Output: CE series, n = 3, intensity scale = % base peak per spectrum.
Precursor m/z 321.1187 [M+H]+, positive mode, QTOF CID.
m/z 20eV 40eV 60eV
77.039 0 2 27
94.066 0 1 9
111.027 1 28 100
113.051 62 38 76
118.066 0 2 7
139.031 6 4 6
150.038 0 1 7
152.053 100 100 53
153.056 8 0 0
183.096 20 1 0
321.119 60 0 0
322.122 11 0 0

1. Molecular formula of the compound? C15H17FN4OS
2. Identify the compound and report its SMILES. C(=O)(Nc1ccncc1F)N(C)C1CCCc2nc(C)sc21
